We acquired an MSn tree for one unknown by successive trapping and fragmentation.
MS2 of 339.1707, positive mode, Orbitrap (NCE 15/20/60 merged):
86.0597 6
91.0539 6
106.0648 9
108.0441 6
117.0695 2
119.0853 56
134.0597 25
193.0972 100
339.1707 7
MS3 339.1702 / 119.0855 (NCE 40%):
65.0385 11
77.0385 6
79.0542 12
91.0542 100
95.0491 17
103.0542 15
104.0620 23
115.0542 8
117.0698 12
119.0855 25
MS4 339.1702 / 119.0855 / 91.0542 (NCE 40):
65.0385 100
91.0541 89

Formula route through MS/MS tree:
C20H23N2O3+, minus C11H12N2O3 gives C9H11+, minus C2H4 gives C7H7+
ADDUCT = [M+H]+
FORMULA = C20H22N2O3
SMILES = Cc1ccc(C)c(CC(=O)N2CC(C(=O)NC)Oc3ccccc32)c1
